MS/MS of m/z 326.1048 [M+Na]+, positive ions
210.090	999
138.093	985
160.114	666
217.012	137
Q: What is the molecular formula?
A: C14H17N5OS
Q: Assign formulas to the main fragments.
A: 210.090 C12H13NNaO+
Q: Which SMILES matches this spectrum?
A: Cc1ccc(N2CCCC(Sc3nnnn3C)C2=O)cc1
Q: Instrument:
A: Bruker timsTOF Pro 2
Q: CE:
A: 40 eV
Q: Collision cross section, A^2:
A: 177.3
